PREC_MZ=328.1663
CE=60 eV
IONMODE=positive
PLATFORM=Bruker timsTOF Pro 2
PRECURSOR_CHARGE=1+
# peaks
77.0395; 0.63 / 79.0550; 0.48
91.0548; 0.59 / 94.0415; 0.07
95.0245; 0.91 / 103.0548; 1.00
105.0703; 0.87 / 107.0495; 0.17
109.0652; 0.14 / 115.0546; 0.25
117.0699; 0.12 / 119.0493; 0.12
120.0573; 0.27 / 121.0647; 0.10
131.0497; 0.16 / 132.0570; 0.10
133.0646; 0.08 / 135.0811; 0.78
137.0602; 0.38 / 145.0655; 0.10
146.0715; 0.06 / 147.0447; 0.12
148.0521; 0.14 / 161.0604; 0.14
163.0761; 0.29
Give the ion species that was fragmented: [M+H]+. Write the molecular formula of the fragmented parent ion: C18H22N3O3+. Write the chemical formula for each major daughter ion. 137.0602 C8H9O2+, 135.0811 C9H11O+, 105.0703 C8H9+, 103.0548 C8H7+, 95.0245 C4H3N2O+, 91.0548 C7H7+, 79.0550 C6H7+, 77.0395 C6H5+. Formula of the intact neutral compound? C18H21N3O3. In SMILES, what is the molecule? COc1ccc2c(c1)OCC(NC(=O)c1ccnn1C1CCC1)C2. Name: 1-cyclobutyl-N-(7-methoxy-3,4-dihydro-2H-1-benzopyran-3-yl)-1H-pyrazole-5-carboxamide.
